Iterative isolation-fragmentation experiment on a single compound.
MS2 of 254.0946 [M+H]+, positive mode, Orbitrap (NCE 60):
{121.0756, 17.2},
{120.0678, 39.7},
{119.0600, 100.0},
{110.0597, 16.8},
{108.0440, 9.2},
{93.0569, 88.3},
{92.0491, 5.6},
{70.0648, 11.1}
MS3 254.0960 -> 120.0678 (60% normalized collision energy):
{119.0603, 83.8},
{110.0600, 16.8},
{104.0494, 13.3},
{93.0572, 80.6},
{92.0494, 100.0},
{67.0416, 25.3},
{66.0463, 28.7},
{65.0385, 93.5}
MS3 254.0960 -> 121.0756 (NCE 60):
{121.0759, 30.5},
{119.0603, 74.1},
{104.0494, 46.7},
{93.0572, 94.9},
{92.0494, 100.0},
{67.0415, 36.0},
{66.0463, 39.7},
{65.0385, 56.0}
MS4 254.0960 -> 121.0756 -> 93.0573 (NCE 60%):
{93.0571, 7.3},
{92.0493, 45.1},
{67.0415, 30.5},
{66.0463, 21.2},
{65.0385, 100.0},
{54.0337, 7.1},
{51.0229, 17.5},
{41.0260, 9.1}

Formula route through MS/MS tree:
C11H16N3O2S+ -(C4H8NO2S)-> C7H8N2+
C11H16N3O2S+ -(C4H7NO2S)-> C7H9N2+ -(CH2N)-> C6H7N+
{"formula": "C11H15N3O2S", "smiles": "S(=O)(=O)(N1CCCC1)N1CCc2cccnc21"}
